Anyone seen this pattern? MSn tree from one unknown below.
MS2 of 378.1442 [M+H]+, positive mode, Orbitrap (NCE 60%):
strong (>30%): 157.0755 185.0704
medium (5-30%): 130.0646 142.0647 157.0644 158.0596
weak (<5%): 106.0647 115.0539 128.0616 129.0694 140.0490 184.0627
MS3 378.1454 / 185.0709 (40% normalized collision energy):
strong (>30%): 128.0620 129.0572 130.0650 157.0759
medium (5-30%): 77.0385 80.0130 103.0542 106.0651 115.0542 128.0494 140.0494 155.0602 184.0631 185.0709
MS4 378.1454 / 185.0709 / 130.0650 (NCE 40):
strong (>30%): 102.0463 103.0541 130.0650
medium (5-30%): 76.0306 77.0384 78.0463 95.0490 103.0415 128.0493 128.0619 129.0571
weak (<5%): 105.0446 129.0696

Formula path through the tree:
C21H20N3O4+, minus C10H11NO3 gives C11H9N2O+, minus C2HNO gives C9H8N+
Q: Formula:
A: C21H19N3O4
Q: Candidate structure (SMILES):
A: O=C(Cn1nc(-c2ccccc2)ccc1=O)NC(Cc1ccccc1)C(=O)O
